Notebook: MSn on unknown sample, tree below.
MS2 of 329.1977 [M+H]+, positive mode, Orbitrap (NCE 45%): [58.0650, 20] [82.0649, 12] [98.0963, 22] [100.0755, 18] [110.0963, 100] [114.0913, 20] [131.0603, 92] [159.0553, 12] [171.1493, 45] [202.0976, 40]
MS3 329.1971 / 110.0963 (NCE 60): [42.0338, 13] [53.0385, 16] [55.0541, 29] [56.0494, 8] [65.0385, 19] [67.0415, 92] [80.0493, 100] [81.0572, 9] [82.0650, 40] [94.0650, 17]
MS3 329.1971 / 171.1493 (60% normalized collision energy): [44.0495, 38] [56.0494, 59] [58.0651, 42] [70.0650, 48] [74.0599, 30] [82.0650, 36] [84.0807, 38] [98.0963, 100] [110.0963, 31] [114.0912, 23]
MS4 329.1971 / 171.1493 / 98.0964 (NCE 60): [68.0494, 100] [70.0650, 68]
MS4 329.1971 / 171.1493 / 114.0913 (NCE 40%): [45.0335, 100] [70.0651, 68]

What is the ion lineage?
C18H25N4O2+, minus C11H13N3O2 gives C7H12N+
C18H25N4O2+, minus C9H6N2O gives C9H19N2O+, minus C3H7NO gives C6H12N+
C18H25N4O2+, minus C9H6N2O gives C9H19N2O+, minus C3H7N gives C6H12NO+
formula	C18H24N4O2
smiles	CCN1CCC2OCCN(C(=O)Cc3ccc4cn[nH]c4c3)C2C1
